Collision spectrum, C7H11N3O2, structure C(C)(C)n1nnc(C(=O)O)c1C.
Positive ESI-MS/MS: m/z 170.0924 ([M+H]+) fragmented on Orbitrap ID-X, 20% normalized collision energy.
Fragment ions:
1) 128.0453 -> I=100 [C4H6N3O2+]
2) 170.0924 -> I=56 [C7H12N3O2+]
3) 110.0348 -> I=33 [C4H4N3O+]
4) 84.0806 -> I=20
5) 42.0338 -> I=7
6) 54.0337 -> I=4
7) 83.0126 -> I=3
8) 69.0082 -> I=3
9) 152.0817 -> I=3 [C7H10N3O+]
10) 96.0807 -> I=2
